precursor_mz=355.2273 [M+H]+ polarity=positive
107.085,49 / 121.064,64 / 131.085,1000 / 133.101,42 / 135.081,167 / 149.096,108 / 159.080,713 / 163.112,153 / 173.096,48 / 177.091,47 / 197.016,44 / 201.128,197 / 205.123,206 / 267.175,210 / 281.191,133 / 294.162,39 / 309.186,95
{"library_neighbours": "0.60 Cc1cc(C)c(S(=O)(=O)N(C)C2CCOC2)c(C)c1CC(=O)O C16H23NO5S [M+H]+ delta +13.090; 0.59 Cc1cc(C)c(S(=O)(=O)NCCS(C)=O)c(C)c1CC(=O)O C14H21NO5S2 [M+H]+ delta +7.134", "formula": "C23H30O3", "fragments": "281.191 C20H25O+, 267.175 C19H23O+, 205.123 C13H17O2+, 201.128 C14H17O+, 163.112 C11H15O+, 159.080 C11H11O+, 135.081 C9H11O+, 131.085 C10H11+", "name": "etretinate", "smiles": "CCOC(=O)C=C(C)C=CC=C(C)C=Cc1c(C)cc(OC)c(C)c1C", "instrument": "Orbitrap ID-X", "collision_energy": "NCE 30%"}
